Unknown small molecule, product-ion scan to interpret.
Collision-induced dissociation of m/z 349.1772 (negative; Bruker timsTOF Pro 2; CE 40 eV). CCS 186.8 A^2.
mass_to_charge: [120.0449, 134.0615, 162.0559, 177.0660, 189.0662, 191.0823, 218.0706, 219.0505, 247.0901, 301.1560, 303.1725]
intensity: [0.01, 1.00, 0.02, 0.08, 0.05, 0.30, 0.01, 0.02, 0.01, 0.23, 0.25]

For [M+HCOO]- the neutral molecule weighs 349.1772 - 44.9982 = 304.1790.
15 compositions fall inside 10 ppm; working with C17H24N2O3 (+1.0 ppm; RDBE 7).
Consistent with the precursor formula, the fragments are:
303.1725 C17H23N2O3-, loss of formic acid from the adduct (CH2O2)
191.0823 C10H11N2O2-, loss of C8H14O3
189.0662 C10H9N2O2-, loss of C8H16O3
177.0660 C9H9N2O2-, loss of C9H16O3
134.0615 C8H8NO-, loss of C10H17NO4
Candidate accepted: c1c(C(=O)NC)cccc1C(=O)NCC(O)C1CCCCC1, C17H24N2O3.
